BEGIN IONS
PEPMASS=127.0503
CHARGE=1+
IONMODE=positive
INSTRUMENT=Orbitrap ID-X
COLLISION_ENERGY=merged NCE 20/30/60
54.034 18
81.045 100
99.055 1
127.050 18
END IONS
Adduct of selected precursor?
[M+H]+
Exact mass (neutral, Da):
126.0429
Deduce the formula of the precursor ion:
C5H7N2O2+
Which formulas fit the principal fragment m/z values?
81.045 C4H5N2+
m/z 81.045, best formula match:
C4H5N2+
Which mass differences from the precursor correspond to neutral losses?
CH2O2 (formic acid (or H2O + CO)) to 81.045
Formula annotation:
C5H6N2O2
How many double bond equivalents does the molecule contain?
4
What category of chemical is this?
Organoheterocyclic compounds > Azoles > Imidazoles
Identify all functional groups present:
carboxylic acid, imidazole
Name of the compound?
Imidazoleacetic acid
Suggested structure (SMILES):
O=C(O)Cc1cnc[nH]1
